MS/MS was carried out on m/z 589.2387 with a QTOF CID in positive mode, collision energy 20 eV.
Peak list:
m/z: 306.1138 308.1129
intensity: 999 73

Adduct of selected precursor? [2M+Na]+. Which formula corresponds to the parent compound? C14H21NO3S.
